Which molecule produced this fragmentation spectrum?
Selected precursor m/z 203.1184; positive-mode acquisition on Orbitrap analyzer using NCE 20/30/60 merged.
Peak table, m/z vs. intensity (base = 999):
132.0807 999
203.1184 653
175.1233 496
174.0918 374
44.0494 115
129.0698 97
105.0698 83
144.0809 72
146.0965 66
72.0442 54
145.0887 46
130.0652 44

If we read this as [M+H]+, the neutral should be 203.1184 - 1.0073 = 202.1111 Da.
Candidates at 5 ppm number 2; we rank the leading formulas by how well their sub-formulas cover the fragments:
C12H14N2O +2.5 ppm, 100%
C9H15FN2O2 -3.1 ppm, 7%
Checked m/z 129.0698 again - fits C10H9+ under C12H14N2O, nothing fits under C9H15FN2O2.
The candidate C12H14N2O wins on explained fragment intensity; error +2.5 ppm, RDBE 7.
Annotated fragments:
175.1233 C11H15N2+, loss of carbon monoxide (CO)
174.0918 C11H12NO+, loss of CH3N
144.0809 C10H10N+, loss of C2H5NO
132.0807 C9H10N+, loss of C3H5NO
129.0698 C10H9+, loss of C2H6N2O
105.0698 C8H9+, loss of C4H6N2O
44.0494 C2H6N+, loss of C10H9NO
On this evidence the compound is L-Praziquanamine (C12H14N2O), SMILES O=C1CNCC2c3ccccc3CCN12.
